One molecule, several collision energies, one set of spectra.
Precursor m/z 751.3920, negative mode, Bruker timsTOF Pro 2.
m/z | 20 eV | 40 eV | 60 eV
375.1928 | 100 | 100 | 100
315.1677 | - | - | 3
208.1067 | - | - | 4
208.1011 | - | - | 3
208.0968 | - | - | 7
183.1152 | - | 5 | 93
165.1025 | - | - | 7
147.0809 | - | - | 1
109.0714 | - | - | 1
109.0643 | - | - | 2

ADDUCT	[2M-H]-
FRAGMENTS	375.1928 C20H27N2O5-; 183.1152 C9H15N2O2-
FORMULA	C20H28N2O5
SMILES	COc1cccc(C(C)(CC(=O)O)NC(=O)CN2CCCCCCC2=O)c1
